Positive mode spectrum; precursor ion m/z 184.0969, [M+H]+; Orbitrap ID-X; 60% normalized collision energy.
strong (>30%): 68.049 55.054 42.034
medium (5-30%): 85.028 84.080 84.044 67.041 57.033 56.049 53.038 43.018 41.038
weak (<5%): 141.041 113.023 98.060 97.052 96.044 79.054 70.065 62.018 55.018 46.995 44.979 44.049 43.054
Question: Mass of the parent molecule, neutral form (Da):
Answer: 183.0895
Question: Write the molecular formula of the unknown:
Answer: C9H13NO3
Question: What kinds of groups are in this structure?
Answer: carboxylic acid; lactam
Question: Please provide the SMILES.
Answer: O=C(O)C1CC(=O)N(CC2CC2)C1
